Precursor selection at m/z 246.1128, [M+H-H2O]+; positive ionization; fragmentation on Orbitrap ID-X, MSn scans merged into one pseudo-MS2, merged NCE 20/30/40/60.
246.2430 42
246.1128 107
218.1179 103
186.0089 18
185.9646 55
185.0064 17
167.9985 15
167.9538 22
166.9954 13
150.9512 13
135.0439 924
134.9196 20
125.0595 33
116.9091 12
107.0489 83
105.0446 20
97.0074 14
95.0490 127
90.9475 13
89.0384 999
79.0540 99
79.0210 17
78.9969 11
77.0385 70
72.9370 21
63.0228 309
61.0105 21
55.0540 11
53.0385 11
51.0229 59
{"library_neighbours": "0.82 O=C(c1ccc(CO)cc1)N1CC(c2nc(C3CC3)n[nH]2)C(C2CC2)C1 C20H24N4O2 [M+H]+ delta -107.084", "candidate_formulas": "C14H17NO4 (+1.3 ppm), C7H17N7O2S (-1.4 ppm), C9H18ClN5O2 (+4.5 ppm); 7 CHNOPSFCl formulas within 5 ppm", "formula": "C14H17NO4", "fragments": "218.1179 C13H16NO2+, 135.0439 C8H7O2+, 95.0490 C6H7O+, 89.0384 C7H5+, 63.0228 C5H3+", "diagnostic_ions": "77.0385 = phenyl", "smiles": "O=C(NCC1(C(=O)O)CCC1)c1ccc(CO)cc1"}
